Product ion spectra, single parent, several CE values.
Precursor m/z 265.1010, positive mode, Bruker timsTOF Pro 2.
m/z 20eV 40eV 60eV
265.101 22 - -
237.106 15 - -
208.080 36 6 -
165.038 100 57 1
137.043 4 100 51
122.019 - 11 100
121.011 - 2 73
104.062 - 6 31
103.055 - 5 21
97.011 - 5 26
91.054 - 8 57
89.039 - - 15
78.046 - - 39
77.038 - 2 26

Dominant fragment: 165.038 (C9H9OS+) at low energy, 122.019 (C7H6S+) at high energy.
Adduct	[M+H]+
Fragments	237.106 C12H17N2OS+, 208.080 C11H14NOS+, 165.038 C9H9OS+, 137.043 C8H9S+, 122.019 C7H6S+, 121.011 C7H5S+, 103.055 C8H7+, 91.054 C7H7+
Formula	C13H16N2O2S
Smiles	CSc1ccc(C)c(C(=O)N2CCNC(=O)C2)c1
